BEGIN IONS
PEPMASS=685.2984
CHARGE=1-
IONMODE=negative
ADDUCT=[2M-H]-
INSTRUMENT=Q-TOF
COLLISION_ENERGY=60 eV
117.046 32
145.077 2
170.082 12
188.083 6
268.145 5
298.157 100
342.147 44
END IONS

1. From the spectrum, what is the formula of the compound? C18H21N3O4
2. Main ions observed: 342.147 C18H20N3O4-, 298.157 C17H20N3O2-, 188.083 C10H10N3O-, 170.082 C8H12NO3-, 117.046 C7H5N2-
3. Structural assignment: CC(C(=O)N1CC2COCCC2(C(=O)O)C1)n1cnc2ccccc21
